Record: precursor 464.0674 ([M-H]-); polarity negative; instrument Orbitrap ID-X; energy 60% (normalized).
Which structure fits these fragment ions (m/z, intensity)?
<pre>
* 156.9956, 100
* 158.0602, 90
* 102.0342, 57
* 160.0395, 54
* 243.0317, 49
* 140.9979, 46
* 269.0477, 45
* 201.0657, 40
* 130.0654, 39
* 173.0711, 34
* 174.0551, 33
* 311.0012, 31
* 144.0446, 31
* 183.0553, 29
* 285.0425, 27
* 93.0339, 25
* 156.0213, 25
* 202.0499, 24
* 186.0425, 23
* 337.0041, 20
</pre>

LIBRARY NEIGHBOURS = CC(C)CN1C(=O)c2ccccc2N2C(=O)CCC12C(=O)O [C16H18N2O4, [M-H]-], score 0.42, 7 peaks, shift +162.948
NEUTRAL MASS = 465.0761
CANDIDATE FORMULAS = C15H21Cl2N7O4S (-1.3 ppm), C30H12FN3S (+2.3 ppm), C15H21F5N3O2PS2 (+3.0 ppm), C14H9F6N9O3 (+3.1 ppm), C20H20ClN3O6S (-3.1 ppm); 195 CHNOPSFCl formulas within 5 ppm
FORMULA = C20H20ClN3O6S
GROUPS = amide; methoxy; aniline nitrogen; sulfonamide; benzene ring; aryl chloride
SMILES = COc1ccc(Cl)cc1NS(=O)(=O)c1cc(-c2c(C)noc2NC(C)=O)ccc1OC
NAME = N-(4-{3-[(5-CHLORO-2-METHOXYPHENYL)SULFAMOYL]-4-METHOXYPHENYL}-3-METHYL-1,2-OXAZOL-5-YL)ACETAMIDE
